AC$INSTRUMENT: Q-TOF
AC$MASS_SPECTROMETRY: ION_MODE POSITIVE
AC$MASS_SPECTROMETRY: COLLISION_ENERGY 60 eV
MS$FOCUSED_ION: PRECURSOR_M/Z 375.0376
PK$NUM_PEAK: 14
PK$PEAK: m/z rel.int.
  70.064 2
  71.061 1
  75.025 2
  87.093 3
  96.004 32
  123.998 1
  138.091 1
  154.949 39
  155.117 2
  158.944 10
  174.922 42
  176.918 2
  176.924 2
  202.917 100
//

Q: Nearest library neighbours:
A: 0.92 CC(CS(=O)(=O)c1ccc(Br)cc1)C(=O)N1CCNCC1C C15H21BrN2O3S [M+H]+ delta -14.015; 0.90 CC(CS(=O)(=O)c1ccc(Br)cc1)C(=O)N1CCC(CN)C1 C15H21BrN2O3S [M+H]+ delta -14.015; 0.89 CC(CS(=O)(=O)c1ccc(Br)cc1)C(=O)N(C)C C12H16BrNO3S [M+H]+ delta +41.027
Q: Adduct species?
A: [M+H]+
Q: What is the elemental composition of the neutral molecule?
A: C14H19BrN2O3S
Q: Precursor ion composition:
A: C14H20BrN2O3S+
Q: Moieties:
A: amide, sulfone, primary amine, benzene ring, pyrrolidine, aryl bromide
Q: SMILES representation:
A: CC(CS(=O)(=O)c1ccc(Br)cc1)C(=O)N1CCC(N)C1
Q: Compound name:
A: 1-(3-aminopyrrolidin-1-yl)-3-(4-bromobenzenesulfonyl)-2-methylpropan-1-one
